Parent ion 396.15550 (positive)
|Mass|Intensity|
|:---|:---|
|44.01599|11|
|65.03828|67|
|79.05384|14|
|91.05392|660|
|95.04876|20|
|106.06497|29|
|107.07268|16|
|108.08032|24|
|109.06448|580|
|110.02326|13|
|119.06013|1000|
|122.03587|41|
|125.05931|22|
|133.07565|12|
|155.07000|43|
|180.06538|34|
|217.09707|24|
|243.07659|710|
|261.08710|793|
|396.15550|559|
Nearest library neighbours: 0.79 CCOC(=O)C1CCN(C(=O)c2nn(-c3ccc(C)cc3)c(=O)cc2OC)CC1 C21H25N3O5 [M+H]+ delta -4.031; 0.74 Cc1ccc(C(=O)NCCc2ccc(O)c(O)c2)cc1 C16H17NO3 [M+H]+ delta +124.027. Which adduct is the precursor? [M+H]+. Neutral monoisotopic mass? 395.1481. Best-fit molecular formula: C21H21N3O5. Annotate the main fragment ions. 243.07659 C13H11N2O3+, 180.06538 C9H10NO3+, 109.06448 C7H9O+, 91.05392 C7H7+. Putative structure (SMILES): COc1cc(NC(=O)c2nn(-c3ccc(C)cc3)c(=O)cc2OC)cc(OC)c1. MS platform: Orbitrap ID-X. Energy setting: NCE 20/30/60 merged.
